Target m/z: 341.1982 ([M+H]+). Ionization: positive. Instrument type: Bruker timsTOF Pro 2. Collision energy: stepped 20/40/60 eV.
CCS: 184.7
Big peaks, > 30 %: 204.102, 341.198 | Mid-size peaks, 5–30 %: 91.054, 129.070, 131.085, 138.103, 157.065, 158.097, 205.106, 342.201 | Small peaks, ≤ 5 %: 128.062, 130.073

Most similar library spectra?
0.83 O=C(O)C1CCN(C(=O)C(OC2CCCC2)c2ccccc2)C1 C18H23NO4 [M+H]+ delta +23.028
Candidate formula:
C19H24N4O2
Motif-indicating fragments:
91.054 = benzyl/tropylium
Contained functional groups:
carboxylic acid, tertiary amine, benzene ring, pyrrolidine
Molecular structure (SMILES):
O=C(O)C1CN(Cc2nnc3n2CCCCC3)CC1c1ccccc1
